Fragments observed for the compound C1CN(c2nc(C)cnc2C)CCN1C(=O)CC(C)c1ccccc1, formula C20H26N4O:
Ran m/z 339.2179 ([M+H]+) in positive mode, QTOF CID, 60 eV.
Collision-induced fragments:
77.0389 13
79.0546 15
80.0497 9
91.0548 12
103.0552 14
105.0706 100
107.0611 20
109.0767 31
123.0924 11
136.0879 23
148.0877 15
150.1035 37
